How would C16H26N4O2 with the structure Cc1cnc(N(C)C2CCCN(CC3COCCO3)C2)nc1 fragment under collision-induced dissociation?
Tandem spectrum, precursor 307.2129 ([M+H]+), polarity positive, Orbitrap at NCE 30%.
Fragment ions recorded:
strong (>30%): 184.1331 [C10H18NO2+]
medium (5-30%): 98.0961 [C6H12N+] 137.0597 [C8H9O2+] 194.0813 307.2129 [C16H27N4O2+]
weak (<5%): 237.1238
